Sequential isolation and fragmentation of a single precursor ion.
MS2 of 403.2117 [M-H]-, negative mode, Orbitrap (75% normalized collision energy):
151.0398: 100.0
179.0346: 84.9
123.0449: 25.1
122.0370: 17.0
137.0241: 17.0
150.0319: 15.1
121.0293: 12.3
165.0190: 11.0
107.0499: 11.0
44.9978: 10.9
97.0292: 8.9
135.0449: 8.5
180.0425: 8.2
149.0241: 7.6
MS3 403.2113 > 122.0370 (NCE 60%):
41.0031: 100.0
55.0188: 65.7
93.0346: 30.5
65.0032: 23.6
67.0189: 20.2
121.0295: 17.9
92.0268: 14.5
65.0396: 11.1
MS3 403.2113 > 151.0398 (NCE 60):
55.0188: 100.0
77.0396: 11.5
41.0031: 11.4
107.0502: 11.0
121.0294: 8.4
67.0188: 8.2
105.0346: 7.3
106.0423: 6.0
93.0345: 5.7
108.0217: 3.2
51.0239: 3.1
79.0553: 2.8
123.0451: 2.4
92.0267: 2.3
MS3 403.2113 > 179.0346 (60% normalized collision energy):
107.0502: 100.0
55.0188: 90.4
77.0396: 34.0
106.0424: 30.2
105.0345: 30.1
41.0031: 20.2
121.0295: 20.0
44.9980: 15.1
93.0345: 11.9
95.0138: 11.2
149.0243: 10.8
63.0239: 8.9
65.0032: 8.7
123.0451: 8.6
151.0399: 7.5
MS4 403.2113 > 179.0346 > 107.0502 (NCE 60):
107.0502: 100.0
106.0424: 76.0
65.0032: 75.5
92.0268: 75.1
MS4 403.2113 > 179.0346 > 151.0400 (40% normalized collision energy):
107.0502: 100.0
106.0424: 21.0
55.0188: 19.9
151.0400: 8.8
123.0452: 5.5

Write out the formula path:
C23H31O6- -(C16H25O4)-> C7H6O2-
C23H31O6- -(C15H24O3)-> C8H7O3-
C23H31O6- -(C14H24O2)-> C9H7O4- -(C2O3)-> C7H7O-
C23H31O6- -(C14H24O2)-> C9H7O4- -(CO)-> C8H7O3-
FORMULA: C23H32O6
SMILES: CC1CCC2C(C)(C)C(O)C(O)CC2(C)C12Cc1c(O)cc(CO)c(C=O)c1O2
NAME: Mer NF5003B
